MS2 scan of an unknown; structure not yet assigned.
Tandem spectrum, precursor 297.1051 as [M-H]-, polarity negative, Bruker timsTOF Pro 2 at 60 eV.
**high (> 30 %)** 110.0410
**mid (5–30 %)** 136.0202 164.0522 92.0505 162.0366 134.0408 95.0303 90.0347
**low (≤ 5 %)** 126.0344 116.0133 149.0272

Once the [M-H]- adduct is accounted for, M = 297.1051 + 1.0073 = 298.1124 Da.
Taking C17H15FN2O2 from the 35 candidates at 10 ppm (+2.1 ppm error, RDBE 11).
Here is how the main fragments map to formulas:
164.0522 C9H7FNO-, loss of C8H7NO
162.0366 C9H5FNO-, loss of C8H9NO
136.0202 C7H3FNO-, loss of C10H11NO
134.0408 C8H5FN-, loss of C9H9NO2
110.0410 C6H5FN-, loss of C11H9NO2
95.0303 C6H4F-, loss of C11H10N2O2
92.0505 C6H6N-, loss of C11H8FNO2
We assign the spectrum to N-(4-fluorophenyl)-5-oxo-1-phenylpyrrolidine-3-carboxamide, formula C17H15FN2O2, SMILES O=C(Nc1ccc(F)cc1)C1CC(=O)N(c2ccccc2)C1.
